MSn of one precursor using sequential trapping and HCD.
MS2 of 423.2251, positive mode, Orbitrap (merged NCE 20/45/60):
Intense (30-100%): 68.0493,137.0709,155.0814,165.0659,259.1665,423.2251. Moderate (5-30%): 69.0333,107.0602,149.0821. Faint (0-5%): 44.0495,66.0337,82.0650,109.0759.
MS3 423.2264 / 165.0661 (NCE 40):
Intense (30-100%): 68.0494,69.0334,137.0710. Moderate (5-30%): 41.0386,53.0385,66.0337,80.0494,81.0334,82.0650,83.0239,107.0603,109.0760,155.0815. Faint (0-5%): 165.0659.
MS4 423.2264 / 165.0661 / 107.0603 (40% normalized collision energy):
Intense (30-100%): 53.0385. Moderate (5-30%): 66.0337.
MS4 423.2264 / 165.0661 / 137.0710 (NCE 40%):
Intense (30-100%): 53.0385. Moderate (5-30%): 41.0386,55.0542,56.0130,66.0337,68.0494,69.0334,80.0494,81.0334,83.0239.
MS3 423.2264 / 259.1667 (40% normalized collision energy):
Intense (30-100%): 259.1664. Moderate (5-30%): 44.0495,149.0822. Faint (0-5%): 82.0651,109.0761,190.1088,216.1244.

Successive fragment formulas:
C21H27N8O2+, minus C13H18N6 gives C8H9N2O2+, minus C2H2O2 gives C6H7N2+
C21H27N8O2+, minus C13H18N6 gives C8H9N2O2+, minus CO gives C7H9N2O+
C21H27N8O2+, minus C8H8N2O2 gives C13H19N6+
1. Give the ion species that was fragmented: [M+H]+
2. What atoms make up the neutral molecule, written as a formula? C21H26N8O2
3. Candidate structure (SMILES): CCc1nnc2ccc(N3CC4CN(C(=O)Cn5cnc(C)c(C)c5=O)CC4C3)nn12
